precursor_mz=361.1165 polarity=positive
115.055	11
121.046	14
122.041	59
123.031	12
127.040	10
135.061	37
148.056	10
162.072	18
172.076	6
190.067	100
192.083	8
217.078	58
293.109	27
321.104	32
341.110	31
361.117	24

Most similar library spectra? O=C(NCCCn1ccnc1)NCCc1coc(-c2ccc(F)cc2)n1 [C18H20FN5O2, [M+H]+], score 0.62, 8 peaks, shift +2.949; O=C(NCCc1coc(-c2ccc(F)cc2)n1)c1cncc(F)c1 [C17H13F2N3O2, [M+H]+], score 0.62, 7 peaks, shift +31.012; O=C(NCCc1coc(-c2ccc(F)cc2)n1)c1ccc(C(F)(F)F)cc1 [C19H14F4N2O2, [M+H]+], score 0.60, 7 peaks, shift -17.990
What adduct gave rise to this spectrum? [M+H]+
Possible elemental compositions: C11H18Cl2N10 (-0.2 ppm), C19H15F3N2O2 (+1.8 ppm), C9H16F4N8OS (-3.2 ppm), C19H21O5P (-9.5 ppm); 113 CHNOPSFCl formulas within 10 ppm
Elemental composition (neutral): C19H15F3N2O2
Structure, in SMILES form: c1cccc(C(F)(F)C(=O)NCCc2coc(-c3ccc(F)cc3)n2)c1
MS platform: Bruker timsTOF Pro 2
Which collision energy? 20/40/60 eV combined
CCS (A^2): 178.2
